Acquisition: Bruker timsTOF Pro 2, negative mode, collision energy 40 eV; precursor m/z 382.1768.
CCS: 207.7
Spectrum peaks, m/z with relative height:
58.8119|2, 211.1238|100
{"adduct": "[M-H]-", "formula": "C21H25N3O4", "rdbe": "11", "smiles": "CCc1ccc(-n2nc(C(=O)N3CC(C)OC(C(=O)O)C3)c3c2CCC3)cc1"}
